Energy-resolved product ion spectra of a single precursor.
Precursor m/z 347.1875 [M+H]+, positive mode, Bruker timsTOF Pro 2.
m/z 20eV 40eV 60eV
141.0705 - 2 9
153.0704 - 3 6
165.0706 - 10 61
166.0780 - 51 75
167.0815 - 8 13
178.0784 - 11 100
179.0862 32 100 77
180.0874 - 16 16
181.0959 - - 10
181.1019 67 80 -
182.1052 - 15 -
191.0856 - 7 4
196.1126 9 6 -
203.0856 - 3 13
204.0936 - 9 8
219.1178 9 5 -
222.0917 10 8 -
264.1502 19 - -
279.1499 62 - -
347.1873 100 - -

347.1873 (C21H23N4O+) dominates at low energy and 178.0784 (C14H10+) at high energy.
{"formula": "C21H22N4O", "smiles": "O=C(NCc1ccccc1-c1ccc(Cn2ccnc2)cc1)NC1CC1"}
